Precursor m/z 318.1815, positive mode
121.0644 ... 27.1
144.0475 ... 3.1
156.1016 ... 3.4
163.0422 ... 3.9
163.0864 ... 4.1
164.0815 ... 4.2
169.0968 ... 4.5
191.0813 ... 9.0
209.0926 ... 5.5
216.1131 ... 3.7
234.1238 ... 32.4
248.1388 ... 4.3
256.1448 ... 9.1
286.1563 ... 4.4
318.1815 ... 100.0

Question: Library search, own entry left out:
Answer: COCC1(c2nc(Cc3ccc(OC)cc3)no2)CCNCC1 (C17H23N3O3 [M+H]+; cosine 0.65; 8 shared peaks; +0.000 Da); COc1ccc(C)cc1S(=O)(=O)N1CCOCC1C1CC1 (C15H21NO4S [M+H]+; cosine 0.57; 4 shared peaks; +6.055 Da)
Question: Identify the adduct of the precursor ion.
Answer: [M+H]+
Question: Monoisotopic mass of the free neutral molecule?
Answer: 317.1739
Question: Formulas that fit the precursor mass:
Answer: C9H25ClFN7O2 (0.0 ppm), C17H23N3O3 (+0.9 ppm), C14H24FN3O4 (-2.7 ppm), C11H24N7O2P (+4.1 ppm), C12H23F4N3O2 (+5.0 ppm); 14 CHNOPSFCl formulas within 5 ppm
Question: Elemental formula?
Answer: C17H23N3O3
Question: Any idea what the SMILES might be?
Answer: CC(C)C(=O)Nc1cc(C(=O)N2CCOCC2C2CC2)ccn1
Question: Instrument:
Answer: Orbitrap ID-X
Question: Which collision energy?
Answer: 20% (normalized)
